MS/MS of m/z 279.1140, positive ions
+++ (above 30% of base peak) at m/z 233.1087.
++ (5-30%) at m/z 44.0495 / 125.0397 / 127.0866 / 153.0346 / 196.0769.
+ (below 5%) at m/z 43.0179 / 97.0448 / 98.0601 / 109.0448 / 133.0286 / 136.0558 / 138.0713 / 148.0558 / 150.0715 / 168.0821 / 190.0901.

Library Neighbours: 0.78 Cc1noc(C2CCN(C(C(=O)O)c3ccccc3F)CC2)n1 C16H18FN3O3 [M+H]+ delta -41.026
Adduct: [M+H]+
Formula: C14H15FN2O3
Instrument: Orbitrap ID-X
Collision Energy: 30% (normalized)
